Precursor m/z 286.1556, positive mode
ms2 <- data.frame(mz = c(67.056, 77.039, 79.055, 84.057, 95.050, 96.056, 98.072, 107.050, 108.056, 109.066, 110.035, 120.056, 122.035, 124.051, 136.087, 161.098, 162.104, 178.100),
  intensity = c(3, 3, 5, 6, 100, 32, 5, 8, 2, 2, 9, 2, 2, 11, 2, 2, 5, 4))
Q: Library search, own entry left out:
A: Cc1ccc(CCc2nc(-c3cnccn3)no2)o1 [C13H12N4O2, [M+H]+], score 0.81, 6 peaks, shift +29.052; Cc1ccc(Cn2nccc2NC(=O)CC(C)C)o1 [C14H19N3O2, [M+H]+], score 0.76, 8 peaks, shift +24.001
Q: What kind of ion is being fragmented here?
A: [M+H]+
Q: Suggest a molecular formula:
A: C16H19N3O2
Q: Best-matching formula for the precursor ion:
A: C16H20N3O2+
Q: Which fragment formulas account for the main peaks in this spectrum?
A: 124.051 C5H6N3O+; 110.035 C4H4N3O+; 107.050 C7H7O+; 95.050 C6H7O+; 84.057 C3H6N3+
Q: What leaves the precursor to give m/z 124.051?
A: C11H14O
Q: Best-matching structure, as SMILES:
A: c1cc(C)oc1Cn1nccc1NC(=O)CC1C=CCC1
Q: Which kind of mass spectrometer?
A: Bruker timsTOF Pro 2
Q: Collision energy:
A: 40 eV
Q: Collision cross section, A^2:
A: 247.2
